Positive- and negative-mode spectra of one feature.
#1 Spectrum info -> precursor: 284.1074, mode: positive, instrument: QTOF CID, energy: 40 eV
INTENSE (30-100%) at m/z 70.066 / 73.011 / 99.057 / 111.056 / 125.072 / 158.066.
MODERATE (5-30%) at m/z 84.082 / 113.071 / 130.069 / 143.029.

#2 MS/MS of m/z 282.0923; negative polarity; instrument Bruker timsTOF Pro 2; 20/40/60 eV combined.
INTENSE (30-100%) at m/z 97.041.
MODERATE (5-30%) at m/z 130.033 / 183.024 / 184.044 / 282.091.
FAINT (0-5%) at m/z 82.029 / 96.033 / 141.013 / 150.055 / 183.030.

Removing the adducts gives 283.1001 from 284.1074 as [M+H]+, 283.0996 from 282.0923 as [M-H]-.
What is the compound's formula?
C12H17N3O3S
Which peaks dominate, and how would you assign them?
from the [M+H]+ precursor, 125.072 C6H9N2O+, 111.056 C5H7N2O+, 99.057 C4H7N2O+, 73.011 C3H5S+, 70.066 C4H8N+
Q: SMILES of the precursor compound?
Cc1cc(NC(=O)C(C)SCC(=O)NC2CC2)no1
